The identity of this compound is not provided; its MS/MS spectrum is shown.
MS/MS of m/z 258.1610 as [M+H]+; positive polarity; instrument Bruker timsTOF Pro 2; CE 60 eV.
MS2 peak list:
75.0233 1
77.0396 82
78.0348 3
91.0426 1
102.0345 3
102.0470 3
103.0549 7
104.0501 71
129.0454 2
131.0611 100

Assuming [M+H]+, what neutral mass results? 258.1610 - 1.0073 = 257.1537 Da.
9 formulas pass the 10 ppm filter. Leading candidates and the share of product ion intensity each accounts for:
C12H20FN3O2 -0.9 ppm, 2%
C13H24NO2P -2.9 ppm, 31%
C15H19N3O +3.5 ppm, 69%
C10H19F4N3 +8.6 ppm, 0%
C8H16FN9 +9.5 ppm, 31%
The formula C15H19N3O best accounts for the observed fragments, at +3.5 ppm and RDBE 8.
Breaking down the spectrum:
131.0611 C8H7N2+, loss of C7H13NO
77.0396 C6H5+, loss of C9H15N3O; phenyl
It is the C15H19N3O compound drawn as c1cccc2c(CN3CCOCC3C3CC3)n[nH]c12.
